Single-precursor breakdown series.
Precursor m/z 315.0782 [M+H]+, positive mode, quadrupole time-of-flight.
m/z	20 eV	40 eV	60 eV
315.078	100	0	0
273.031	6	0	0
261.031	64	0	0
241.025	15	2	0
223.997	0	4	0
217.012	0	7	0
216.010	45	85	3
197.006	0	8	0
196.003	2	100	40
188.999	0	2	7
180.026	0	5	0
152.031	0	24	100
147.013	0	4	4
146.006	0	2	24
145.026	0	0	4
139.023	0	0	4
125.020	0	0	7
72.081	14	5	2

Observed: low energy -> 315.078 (C14H14F3N2OS+) base peak; high energy -> 152.031 (C8H4F2N+) base peak.
Q: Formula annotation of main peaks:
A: 261.031 C10H8F3N2OS+; 241.025 C10H7F2N2OS+; 216.010 C9H5F3NS+; 196.003 C9H4F2NS+; 152.031 C8H4F2N+; 146.006 C8H4NS+; 72.081 C4H10N+
Q: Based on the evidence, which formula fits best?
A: C14H13F3N2OS
Q: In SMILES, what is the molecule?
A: N#Cc1ccc(SCC(=O)NCC2CC2)cc1C(F)(F)F
